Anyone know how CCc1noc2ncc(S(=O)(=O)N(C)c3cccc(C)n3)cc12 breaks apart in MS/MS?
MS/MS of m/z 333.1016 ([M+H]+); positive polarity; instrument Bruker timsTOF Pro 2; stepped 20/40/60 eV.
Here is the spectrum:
Peak m/z;Relative intensity
66.0465;33
80.0498;21
92.0498;57
93.0576;952
94.0652;714
121.0765;405
122.0842;1000
333.1022;981
